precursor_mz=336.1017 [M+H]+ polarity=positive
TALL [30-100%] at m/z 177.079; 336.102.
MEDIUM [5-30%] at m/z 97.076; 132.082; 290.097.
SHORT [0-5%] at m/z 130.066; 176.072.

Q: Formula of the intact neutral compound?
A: C15H17N3O4S
Q: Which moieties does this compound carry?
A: carboxylic acid, aniline nitrogen, sulfonamide, benzene ring, imidazole
Q: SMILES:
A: c1c(S(=O)(=O)N2CCC(C(=O)O)c3ccccc32)nc(C)n1C
Q: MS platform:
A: Bruker timsTOF Pro 2
Q: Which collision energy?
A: 20 eV
Q: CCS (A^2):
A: 167.8
